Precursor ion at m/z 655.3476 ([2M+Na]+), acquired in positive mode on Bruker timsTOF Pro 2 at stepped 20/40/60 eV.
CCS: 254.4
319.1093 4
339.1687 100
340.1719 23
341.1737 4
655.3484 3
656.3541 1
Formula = C18H24N2O3
